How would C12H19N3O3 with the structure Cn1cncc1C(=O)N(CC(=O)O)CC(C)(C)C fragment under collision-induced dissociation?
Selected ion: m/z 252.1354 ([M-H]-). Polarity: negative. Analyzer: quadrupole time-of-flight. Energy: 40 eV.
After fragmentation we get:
strong (>30%): 81.0458
medium (5-30%): 67.0299 105.0460 126.0923
weak (<5%): 95.0252 114.0919 122.0363 132.0563
